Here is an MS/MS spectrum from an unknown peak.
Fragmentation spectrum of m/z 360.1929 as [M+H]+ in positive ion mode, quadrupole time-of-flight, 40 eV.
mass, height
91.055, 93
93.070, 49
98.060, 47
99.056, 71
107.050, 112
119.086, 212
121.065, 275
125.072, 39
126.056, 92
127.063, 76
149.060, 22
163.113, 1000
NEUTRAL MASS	359.1845
PRECURSOR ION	C19H26N3O4+
FRAGMENTS	163.113 C11H15O+, 127.063 C6H9NO2+, 126.056 C6H8NO2+, 121.065 C8H9O+, 119.086 C9H11+, 99.056 C4H7N2O+, 93.070 C7H9+, 91.055 C7H7+
DIAGNOSTIC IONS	91.055 = benzyl/tropylium
FORMULA	C19H25N3O4
RDBE	9
GROUPS	amide, benzene ring
SMILES	c1c(OC(C)C(=O)N(C)CC(=O)Nc2cc(C)on2)cccc1C(C)C
